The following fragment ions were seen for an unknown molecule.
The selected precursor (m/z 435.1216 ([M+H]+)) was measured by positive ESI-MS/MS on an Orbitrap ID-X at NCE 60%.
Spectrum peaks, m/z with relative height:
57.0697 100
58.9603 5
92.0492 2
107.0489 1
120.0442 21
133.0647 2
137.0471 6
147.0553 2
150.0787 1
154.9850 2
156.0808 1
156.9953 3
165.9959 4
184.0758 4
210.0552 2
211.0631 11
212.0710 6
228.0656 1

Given [M+H]+, one obtains M = 435.1216 - 1.0073 = 434.1143 Da.
Only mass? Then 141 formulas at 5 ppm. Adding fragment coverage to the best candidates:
C12H17F2N10O4P +0.8 ppm, 96%
C15H23ClN6O5S +0.9 ppm, 95%
C20H22N2O7S -1.0 ppm, 97%
C16H18F4N6O2S -1.1 ppm, 95%
C14H23N6O6PS +1.3 ppm, 96%
Highest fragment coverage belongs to C20H22N2O7S, which deviates by -1.0 ppm and has RDBE 11.
Peak-by-peak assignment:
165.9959 C7H4NO2S+, loss of C13H19NO5
120.0442 C7H6NO+, loss of C13H17NO6S
57.0697 C4H9+, loss of C16H14N2O7S; butyl cation
Interpreted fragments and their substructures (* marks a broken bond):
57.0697 *C(C)(C)C
Matched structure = Sivelestat, C20H22N2O7S, CC(C)(C)C(=O)Oc1ccc(S(=O)(=O)Nc2ccccc2C(=O)NCC(=O)O)cc1
